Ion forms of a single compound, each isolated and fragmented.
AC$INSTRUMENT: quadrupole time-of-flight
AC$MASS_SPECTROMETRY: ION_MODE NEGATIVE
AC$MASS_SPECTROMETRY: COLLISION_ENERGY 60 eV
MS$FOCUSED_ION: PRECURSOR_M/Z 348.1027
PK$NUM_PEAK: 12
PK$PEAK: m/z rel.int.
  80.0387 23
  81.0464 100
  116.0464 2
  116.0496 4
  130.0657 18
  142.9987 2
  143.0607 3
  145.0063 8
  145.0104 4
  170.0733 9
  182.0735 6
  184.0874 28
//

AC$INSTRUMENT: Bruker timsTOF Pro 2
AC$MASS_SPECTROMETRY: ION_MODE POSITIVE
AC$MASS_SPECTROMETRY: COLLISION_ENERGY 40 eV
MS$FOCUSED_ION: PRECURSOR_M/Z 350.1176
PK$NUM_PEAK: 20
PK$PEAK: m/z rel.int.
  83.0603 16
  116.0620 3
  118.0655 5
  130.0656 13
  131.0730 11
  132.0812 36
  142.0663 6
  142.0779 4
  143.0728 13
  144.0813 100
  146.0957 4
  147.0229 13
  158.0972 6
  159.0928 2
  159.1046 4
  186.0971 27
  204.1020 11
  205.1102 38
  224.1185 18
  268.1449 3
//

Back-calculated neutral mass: 349.1100 from 348.1027 as [M-H]-; 349.1103 from 350.1176 as [M+H]+.
1. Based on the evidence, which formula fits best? C16H19N3O4S
2. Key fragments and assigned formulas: from the [M-H]- precursor, 145.0063 C4H5N2O2S-, 130.0657 C9H8N-, 116.0496 C8H6N-, 81.0464 C4H5N2-, 80.0387 C4H4N2-
3. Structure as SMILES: Cn1nccc1S(=O)(=O)N1CC(CCC(=O)O)Cc2ccccc21
4. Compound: 3-{1-[(1-methyl-1H-pyrazol-5-yl)sulfonyl]-1,2,3,4-tetrahydroquinolin-3-yl}propanoic acid
